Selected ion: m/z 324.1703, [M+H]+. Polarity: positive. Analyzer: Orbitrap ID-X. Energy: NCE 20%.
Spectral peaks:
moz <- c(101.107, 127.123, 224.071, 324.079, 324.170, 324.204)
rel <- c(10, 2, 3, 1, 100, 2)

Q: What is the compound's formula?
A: C19H21N3O2
Q: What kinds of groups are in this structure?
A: imide, tertiary amine, benzene ring, piperazine
Q: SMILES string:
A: c12ccccc1cccc2N1C(=O)CC(N2CCN(C)CC2)C1=O
